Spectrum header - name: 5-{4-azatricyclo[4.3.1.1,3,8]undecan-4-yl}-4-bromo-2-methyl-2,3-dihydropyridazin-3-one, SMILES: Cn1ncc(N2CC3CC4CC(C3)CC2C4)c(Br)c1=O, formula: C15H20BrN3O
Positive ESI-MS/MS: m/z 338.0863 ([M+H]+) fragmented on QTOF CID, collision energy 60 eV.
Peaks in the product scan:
77.0387	620
79.0543	653
81.0702	236
91.0544	999
93.0701	665
105.0698	243
107.0858	269
138.0661	402
178.0983	235
203.9772	798
258.1604	207
